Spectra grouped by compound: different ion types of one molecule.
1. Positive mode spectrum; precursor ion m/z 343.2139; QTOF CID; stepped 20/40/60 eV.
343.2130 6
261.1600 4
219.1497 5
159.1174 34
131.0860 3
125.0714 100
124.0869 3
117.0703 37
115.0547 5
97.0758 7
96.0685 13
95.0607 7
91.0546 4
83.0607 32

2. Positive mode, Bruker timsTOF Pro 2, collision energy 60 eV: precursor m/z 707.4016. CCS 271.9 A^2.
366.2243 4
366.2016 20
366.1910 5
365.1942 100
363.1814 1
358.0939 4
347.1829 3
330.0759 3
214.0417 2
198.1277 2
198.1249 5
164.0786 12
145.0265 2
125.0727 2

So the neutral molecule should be 342.2066 from 343.2139 as [M+H]+, 342.2062 from 707.4016 as [2M+Na]+.
FORMULA	C19H26N4O2
FRAGMENTS	from the [2M+Na]+ precursor, 365.1942 C19H26N4NaO2+; 198.1249 C12H17NNa+
SMILES	Cn1cc(C(CO)NC(=O)NC2CCC(C)(C)c3ccccc32)cn1
